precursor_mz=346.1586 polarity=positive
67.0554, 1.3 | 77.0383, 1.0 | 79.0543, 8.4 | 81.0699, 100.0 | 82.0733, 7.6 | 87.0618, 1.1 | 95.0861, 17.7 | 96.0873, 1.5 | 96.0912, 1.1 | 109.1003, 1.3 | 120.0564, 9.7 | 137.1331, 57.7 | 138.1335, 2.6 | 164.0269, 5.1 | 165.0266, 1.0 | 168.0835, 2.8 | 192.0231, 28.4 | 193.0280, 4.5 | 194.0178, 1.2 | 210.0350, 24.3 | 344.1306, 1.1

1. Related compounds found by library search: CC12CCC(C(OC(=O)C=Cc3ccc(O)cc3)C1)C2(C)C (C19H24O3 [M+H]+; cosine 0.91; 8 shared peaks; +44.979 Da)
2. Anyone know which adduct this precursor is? [M+H]+
3. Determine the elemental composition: C18H23N3O2S
4. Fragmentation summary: 192.0231 C8H6N3OS+; 137.1331 C10H17+; 81.0699 C6H9+
5. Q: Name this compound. 1,7,7-trimethylbicyclo[2.2.1]heptan-2-yl 2-(1-methyl-1H-pyrazol-4-yl)-1,3-thiazole-4-carboxylate
6. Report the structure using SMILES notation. C1(C)(C)C2CCC1(C)C(OC(=O)c1csc(-c3cnn(C)c3)n1)C2
7. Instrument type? Bruker timsTOF Pro 2
8. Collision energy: stepped 20/40/60 eV
9. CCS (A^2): 273.7
